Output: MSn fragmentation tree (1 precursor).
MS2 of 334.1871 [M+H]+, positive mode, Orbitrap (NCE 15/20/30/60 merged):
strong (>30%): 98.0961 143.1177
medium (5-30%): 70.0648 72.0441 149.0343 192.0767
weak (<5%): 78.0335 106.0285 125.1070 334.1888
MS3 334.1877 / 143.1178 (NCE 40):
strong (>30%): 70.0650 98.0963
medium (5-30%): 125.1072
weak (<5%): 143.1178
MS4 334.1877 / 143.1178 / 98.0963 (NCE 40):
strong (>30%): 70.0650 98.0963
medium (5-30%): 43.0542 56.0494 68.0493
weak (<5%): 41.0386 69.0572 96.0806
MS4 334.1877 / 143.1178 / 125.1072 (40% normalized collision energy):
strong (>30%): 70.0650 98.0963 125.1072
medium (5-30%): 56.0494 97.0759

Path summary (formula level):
C16H24N5O3+, minus C9H9N3O2 gives C7H15N2O+, minus CH3NO gives C6H12N+
C16H24N5O3+, minus C9H9N3O2 gives C7H15N2O+, minus H2O gives C7H13N2+
Provide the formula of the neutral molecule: C16H23N5O3
Best-matching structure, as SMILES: CCN1CCCC(NC(=O)Nc2ccc(C(=O)N(C)C)cn2)C1=O
What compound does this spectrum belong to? 6-{[(1-ethyl-2-oxopiperidin-3-yl)carbamoyl]amino}-N,N-dimethylpyridine-3-carboxamide
